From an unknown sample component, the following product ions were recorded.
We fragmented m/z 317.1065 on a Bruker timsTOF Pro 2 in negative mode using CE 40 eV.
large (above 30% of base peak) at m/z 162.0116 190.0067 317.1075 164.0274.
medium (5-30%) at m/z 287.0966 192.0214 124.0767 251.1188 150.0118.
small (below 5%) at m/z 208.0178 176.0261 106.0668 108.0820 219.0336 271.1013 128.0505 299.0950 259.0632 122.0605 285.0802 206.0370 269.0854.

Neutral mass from [M-H]-: 317.1065 + 1.0073 = 318.1138 Da.
Taking C17H19ClN2O2 from the 61 candidates at 10 ppm (+0.9 ppm error, RDBE 9).
What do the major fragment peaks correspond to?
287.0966 C16H16ClN2O-, loss of formaldehyde (CH2O)
251.1188 C16H15N2O-, loss of CH3ClO
192.0214 C10H7ClNO-, loss of C7H11NO
190.0067 C10H5ClNO-, loss of C7H13NO
164.0274 C9H7ClN-, loss of C8H11NO2
162.0116 C9H5ClN-, loss of C8H13NO2
124.0767 C7H10NO-, loss of C10H8ClNO
Which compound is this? rac-2-(6-chloro-1H-indol-3-yl)-1-[(1R,6S)-1-(hydroxymethyl)-2-azabicyclo[4.1.0]heptan-2-yl]ethan-1-one, C17H19ClN2O2, SMILES O=C(Cc1c[nH]c2cc(Cl)ccc12)N1CCCC2CC21CO.
